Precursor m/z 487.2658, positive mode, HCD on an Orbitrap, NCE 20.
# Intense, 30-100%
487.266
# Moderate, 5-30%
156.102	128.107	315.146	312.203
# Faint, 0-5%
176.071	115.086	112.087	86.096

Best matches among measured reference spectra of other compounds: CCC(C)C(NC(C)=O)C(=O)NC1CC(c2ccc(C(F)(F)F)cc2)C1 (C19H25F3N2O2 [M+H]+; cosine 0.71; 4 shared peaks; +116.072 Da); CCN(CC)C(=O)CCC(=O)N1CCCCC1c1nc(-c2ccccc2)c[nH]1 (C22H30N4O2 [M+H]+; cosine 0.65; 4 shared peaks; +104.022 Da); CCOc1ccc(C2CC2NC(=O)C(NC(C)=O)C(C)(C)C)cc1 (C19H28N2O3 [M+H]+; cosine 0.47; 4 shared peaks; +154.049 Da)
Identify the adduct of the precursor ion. [M+H]+
What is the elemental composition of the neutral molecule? C24H34N6O5
Assign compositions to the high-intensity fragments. 315.146 C16H19N4O3+, 312.203 C14H26N5O3+, 176.071 C10H10NO2+, 156.102 C8H14NO2+, 128.107 C7H14NO+
Best-matching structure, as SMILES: CC(=O)NC(CC(C)C)C(=O)NC(CCCN=C(N)N)C(=O)Nc1ccc2c(C)cc(=O)oc2c1
So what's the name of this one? Ac-Leu-Arg-AMC
